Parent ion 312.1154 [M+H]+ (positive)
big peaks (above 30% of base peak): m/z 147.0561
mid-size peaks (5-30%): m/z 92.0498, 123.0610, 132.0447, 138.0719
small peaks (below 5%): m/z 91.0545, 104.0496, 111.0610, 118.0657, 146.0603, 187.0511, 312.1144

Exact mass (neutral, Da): 311.1070. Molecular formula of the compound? C17H14FN3O2. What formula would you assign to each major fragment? 187.0511 C10H7N2O2+, 138.0719 C8H9FN+, 132.0447 C8H6NO+, 92.0498 C6H6N+, 91.0545 C7H7+. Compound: N-(2-fluoro-3-methylphenyl)-2-(4-oxo-1,4-dihydrocinnolin-1-yl)acetamide. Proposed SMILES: c1(C)cccc(NC(=O)Cn2ncc(=O)c3ccccc32)c1F. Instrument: Bruker timsTOF Pro 2. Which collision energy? 40 eV. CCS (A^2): 172.1.
